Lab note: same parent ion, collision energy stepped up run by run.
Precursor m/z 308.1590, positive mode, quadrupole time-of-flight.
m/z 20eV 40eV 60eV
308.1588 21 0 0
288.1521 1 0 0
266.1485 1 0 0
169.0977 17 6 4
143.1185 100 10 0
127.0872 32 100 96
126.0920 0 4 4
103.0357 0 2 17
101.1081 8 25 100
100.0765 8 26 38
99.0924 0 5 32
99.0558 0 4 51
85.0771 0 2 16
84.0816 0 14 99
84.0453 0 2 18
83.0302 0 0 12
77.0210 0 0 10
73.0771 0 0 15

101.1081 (C5H13N2+) becomes the base peak at high energy, while 143.1185 (C7H15N2O+) holds that role at low energy.
Ionization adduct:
[M+H]+
Based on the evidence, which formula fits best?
C13H20F3N3O2
Top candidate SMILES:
CC(=O)N1CCCN(C(=O)NCC2(C(F)(F)F)CC2)CC1
